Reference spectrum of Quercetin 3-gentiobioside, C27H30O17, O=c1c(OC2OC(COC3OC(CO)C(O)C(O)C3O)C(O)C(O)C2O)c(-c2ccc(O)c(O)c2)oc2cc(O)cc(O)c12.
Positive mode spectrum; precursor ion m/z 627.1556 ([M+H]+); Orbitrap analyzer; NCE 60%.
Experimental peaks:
61.028 4 C2H5O2+
69.033 8 C4H5O+
81.033 4 C5H5O+
85.028 27 C4H5O2+
97.028 9 C5H5O2+
229.049 5
257.044 5 C14H9O5+
303.050 100 C15H11O7+
